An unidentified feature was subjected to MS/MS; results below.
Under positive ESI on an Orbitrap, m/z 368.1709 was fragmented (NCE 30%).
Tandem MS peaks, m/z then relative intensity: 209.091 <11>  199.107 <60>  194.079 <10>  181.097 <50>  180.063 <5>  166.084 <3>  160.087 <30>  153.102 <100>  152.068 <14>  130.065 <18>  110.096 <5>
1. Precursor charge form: [M+H]+
2. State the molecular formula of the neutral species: C19H21N5O3
3. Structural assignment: c1(-c2cn[nH]c2)cccc(NC(=O)CN2C(=O)NC3(CCCCC3)C2=O)c1
